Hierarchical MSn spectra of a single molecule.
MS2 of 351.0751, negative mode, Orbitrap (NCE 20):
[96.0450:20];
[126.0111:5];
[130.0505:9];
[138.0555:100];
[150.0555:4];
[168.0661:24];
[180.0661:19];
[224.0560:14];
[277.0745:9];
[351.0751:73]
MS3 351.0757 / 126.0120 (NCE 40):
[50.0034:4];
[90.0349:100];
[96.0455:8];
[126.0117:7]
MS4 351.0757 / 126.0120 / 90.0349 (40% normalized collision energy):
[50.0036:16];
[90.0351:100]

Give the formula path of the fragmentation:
C16H16ClN2O5-, minus C10H11NO5 gives C6H5ClN-, minus ClH gives C6H4N-
Which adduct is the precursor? [M-H]-
What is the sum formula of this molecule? C16H17ClN2O5
Molecular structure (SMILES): O=C(NC1(C(=O)O)CCOC1)C1CC(=O)N(c2ccccc2Cl)C1
